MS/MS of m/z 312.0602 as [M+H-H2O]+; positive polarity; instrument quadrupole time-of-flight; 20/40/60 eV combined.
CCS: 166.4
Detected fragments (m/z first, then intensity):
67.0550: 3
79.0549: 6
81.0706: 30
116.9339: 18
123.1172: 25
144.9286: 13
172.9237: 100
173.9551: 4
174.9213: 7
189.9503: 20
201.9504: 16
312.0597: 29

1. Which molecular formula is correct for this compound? C14H20BrNO3
2. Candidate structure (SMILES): CC(O)(CNC(=O)c1coc(Br)c1)C1CCCCC1
